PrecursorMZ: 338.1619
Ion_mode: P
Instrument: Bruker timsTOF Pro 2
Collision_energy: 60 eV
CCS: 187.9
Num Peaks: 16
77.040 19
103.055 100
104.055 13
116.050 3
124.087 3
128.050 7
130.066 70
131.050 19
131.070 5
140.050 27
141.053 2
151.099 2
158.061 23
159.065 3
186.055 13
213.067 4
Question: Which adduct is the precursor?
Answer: [M+H]+
Question: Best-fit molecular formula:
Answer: C18H19N5O2
Question: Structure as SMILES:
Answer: CCc1nnc2n1CCN(C(=O)c1ccc(-c3ccco3)nc1C)C2
Question: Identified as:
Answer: 3-{3-ethyl-5H,6H,7H,8H-[1,2,4]triazolo[4,3-a]pyrazine-7-carbonyl}-6-(furan-2-yl)-2-methylpyridine
